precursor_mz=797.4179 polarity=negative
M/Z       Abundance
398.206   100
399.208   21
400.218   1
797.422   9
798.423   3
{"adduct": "[2M-H]-", "formula": "C18H25N9O2", "instrument": "Bruker timsTOF Pro 2", "collision_energy": "20 eV", "ccs": "271.4"}
